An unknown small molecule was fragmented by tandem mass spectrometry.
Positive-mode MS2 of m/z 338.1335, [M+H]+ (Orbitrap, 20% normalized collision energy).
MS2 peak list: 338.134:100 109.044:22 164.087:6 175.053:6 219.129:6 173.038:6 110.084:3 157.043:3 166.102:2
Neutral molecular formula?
C16H20FN3O2S
Q: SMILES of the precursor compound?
Cc1nn(C)c(C)c1S(=O)(=O)N(Cc1ccccc1F)C1CC1
